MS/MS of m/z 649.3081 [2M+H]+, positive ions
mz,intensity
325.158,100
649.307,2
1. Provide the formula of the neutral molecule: C16H24N2O3S
2. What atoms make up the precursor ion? C32H49N4O6S2+
3. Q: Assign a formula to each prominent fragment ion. 325.158 C16H25N2O3S+
4. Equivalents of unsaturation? 6
5. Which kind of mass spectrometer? Bruker timsTOF Pro 2
6. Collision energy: 20 eV
7. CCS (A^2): 239.7
